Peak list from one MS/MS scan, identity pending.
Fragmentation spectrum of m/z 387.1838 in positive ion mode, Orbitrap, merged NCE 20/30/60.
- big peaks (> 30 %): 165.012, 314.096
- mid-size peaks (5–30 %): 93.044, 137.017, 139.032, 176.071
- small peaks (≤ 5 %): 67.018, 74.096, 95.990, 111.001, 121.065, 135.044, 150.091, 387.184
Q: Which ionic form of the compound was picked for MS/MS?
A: [M+H]+
Q: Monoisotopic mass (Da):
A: 386.1776
Q: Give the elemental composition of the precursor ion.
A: C20H27N4O2S+
Q: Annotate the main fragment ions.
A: 314.096 C16H16N3O2S+; 176.071 C10H10NO2+; 165.012 C7H5N2OS+; 139.032 C6H7N2S+; 137.017 C6H5N2S+
Q: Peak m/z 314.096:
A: C16H16N3O2S+
Q: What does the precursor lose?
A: C4H11N (diethylamine) to 314.096
Q: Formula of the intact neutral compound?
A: C20H26N4O2S
Q: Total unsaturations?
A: 10
Q: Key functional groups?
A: amide, methoxy, tertiary amine, benzene ring, imidazole, thiazole
Q: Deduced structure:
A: c12nccn1c(C)c(C(=O)NCC(c1cccc(OC)c1)N(CC)CC)s2
Q: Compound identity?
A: N-[2-(diethylamino)-2-(3-methoxyphenyl)ethyl]-3-methylimidazo[2,1-b][1,3]thiazole-2-carboxamide
